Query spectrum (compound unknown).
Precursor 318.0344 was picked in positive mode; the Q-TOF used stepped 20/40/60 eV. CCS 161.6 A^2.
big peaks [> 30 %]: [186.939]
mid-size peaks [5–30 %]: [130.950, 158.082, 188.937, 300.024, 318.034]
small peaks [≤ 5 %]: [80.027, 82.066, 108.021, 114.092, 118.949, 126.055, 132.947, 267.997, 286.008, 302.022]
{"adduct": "[M+H]+", "formula": "C12H16BrNO4", "smiles": "COC1CC(CO)N(C(=O)c2oc(Br)cc2C)C1"}
